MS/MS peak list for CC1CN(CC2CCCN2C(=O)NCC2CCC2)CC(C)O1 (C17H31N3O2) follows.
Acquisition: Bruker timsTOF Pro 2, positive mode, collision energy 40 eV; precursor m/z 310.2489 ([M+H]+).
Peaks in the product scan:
strong (>30%): 195.1505 127.0876 84.0812
medium (5-30%): 199.1814
weak (<5%): 225.1614 167.1185 116.1073 112.0771
